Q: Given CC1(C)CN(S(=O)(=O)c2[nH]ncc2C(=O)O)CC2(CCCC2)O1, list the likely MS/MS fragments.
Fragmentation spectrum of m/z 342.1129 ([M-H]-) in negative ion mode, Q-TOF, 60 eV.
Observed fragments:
ProductMz,rel. int.
64.0050,18
65.0136,100
66.0214,27
67.0298,9
80.9643,12
109.0034,47
111.0201,23
129.9840,88
CCS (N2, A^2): 189.2
